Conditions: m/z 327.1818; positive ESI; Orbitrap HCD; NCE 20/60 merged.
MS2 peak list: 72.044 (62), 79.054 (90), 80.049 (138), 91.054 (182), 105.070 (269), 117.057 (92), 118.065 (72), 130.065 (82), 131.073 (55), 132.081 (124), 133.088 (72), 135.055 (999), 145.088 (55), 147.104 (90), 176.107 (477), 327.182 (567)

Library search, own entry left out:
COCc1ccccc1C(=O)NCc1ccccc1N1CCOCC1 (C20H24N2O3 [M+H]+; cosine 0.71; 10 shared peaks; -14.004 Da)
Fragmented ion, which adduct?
[M+H]+
Formulas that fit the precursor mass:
C18H22N4O2 (+0.8 ppm), C14H27FO7 (+1.4 ppm), C17H27ClN2O2 (-4.9 ppm); 17 CHNOPSFCl formulas within 5 ppm
Write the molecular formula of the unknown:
C18H22N4O2
State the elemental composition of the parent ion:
C18H23N4O2+
Main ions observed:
176.107 C11H14NO+, 135.055 C7H7N2O+, 132.081 C9H10N+, 91.054 C7H7+, 80.049 C5H6N+
Notable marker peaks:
91.054 = benzyl/tropylium
Predicted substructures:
amide; aniline nitrogen; benzene ring; pyridine; morpholine
Compound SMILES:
N(C)c1ccc(C(=O)NCc2cccc(N3CCOCC3)c2)cn1
